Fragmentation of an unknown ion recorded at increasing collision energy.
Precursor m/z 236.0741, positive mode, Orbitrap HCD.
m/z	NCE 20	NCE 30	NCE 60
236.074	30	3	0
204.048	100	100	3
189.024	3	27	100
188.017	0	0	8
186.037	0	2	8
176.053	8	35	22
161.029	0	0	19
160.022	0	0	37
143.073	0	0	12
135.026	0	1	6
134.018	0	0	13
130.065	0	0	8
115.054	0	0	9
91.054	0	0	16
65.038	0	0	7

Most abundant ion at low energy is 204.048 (C11H10NOS+); at high energy it is 189.024 (C10H7NOS+).
1. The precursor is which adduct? [M+H]+
2. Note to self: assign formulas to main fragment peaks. 204.048 C11H10NOS+; 189.024 C10H7NOS+; 176.053 C10H10NS+; 161.029 C9H7NS+; 160.022 C9H6NS+
3. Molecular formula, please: C12H13NO2S
4. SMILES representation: s1ccc(-n2c(C)ccc2C)c1C(=O)OC
